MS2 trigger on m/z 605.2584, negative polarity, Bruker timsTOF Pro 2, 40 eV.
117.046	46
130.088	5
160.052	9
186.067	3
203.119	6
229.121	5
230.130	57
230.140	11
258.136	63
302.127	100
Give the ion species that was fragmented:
[2M-H]-
What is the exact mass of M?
303.1331
Identify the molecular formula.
C14H17N5O3
Note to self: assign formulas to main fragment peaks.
302.127 C14H16N5O3-; 258.136 C13H16N5O-; 130.088 C6H12NO2-
SMILES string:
c1nnnn1-c1ccc(C(=O)NC(CC(C)C)C(=O)O)cc1
